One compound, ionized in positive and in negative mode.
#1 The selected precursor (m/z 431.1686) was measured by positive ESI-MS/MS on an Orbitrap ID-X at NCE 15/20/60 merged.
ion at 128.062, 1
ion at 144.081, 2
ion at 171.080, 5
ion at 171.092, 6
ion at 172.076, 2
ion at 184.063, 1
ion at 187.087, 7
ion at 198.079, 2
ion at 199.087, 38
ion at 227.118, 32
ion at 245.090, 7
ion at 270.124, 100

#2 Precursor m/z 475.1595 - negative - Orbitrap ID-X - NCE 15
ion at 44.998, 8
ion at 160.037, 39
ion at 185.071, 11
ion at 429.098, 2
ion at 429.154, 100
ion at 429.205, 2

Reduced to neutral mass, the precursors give 430.1613 from 431.1686 as [M+H]+; 430.1613 from 475.1595 as [M+HCOO]-.
formula: C22H21F3N4O2
fragments: from the [M+H]+ precursor, 270.124 C15H16N3O2+; 245.090 C11H12F3N2O+; 227.118 C14H15N2O+; 199.087 C12H11N2O+; 187.087 C11H11N2O+
smiles: Cc1ccc(-c2ccc(=O)n(CCCNC(=O)Nc3cccc(C(F)(F)F)c3)n2)cc1
